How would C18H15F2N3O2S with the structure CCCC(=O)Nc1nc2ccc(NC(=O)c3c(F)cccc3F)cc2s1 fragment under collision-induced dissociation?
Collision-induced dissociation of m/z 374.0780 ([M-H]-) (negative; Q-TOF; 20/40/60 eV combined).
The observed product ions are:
374.0785	100 C18H14F2N3O2S-
304.0371	37 C14H8F2N3OS-
284.0308	14
277.0255	11
257.0196	19
251.0502	7
230.0084	6
224.0394	7
190.0084	7 C8H4N3OS-
113.0209	10 C6H3F2-
93.0149	6 C6H2F-
CCS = 188.6
